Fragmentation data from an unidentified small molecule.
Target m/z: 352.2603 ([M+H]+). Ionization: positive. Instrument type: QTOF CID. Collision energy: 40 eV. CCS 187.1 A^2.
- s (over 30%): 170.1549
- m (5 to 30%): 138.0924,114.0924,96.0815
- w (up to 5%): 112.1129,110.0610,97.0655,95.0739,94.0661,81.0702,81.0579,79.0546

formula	C19H33N3O3
groups	amide; tertiary amine; morpholine
smiles	C1C(C)OC(C)CN1C(C(=O)NC(CC)c1c(C)noc1C)C(C)C
